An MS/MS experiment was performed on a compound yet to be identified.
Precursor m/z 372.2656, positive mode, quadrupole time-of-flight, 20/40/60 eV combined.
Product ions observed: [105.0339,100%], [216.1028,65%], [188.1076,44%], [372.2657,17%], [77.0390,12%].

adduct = [M+H]+
formula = C22H33N3O2
name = {2-[1-(1-benzoylpiperidine-2-carbonyl)piperidin-4-yl]ethyl}dimethylamine
smiles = CN(C)CCC1CCN(C(=O)C2CCCCN2C(=O)c2ccccc2)CC1
